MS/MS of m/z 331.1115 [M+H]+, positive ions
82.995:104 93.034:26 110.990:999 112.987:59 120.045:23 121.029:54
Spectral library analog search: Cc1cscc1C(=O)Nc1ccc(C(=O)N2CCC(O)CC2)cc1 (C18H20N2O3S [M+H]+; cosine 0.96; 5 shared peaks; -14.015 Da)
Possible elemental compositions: C17H18N2O3S (+1.2 ppm), C10H15FN8O2S (+5.9 ppm), C12H16F2N6OS (-9.7 ppm); 74 CHNOPSFCl formulas within 10 ppm
What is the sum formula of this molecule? C17H18N2O3S
Note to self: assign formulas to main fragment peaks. 110.990 C5H3OS+; 82.995 C4H3S+
Give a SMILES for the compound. O=C(Nc1ccc(C(=O)NC2CCOCC2)cc1)c1ccsc1
Compound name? N-{4-[(oxan-4-yl)carbamoyl]phenyl}thiophene-3-carboxamide
Instrument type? Bruker timsTOF Pro 2
Which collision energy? 60 eV
Collision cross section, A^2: 185.9
